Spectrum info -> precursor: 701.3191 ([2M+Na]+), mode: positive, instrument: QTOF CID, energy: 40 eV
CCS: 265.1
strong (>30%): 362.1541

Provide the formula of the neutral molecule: C18H23F2NO3. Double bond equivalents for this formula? 7.
